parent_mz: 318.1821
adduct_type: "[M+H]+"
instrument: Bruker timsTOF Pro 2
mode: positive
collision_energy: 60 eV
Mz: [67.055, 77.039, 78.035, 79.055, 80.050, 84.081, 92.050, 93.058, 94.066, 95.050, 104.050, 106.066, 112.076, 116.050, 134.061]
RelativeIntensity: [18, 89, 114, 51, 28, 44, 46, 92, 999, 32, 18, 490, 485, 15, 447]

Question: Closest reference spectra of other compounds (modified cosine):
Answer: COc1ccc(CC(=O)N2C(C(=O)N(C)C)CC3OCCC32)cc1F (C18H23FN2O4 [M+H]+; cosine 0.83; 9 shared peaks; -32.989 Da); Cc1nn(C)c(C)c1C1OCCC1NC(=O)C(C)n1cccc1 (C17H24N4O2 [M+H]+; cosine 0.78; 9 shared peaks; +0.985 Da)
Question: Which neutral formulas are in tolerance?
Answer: C17H23N3O3 (+2.8 ppm), C14H27ClF3NO (+4.7 ppm), C12H21F2N7O (-8.6 ppm); 23 CHNOPSFCl formulas within 10 ppm
Question: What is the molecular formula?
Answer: C17H23N3O3
Question: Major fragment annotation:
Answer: 134.061 C8H8NO+, 112.076 C6H10NO+, 106.066 C7H8N+, 94.066 C6H8N+, 93.058 C6H7N+, 79.055 C6H7+, 78.035 C5H4N+, 77.039 C6H5+
Question: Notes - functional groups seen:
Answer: amide, pyridine, pyrrolidine
Question: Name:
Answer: (3aS,6aS)-N,N-dimethyl-4-[3-(pyridin-3-yl)propanoyl]-hexahydro-2H-furo[3,2-b]pyrrole-5-carboxamide
Question: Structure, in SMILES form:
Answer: CN(C)C(=O)C1CC2OCCC2N1C(=O)CCc1cccnc1
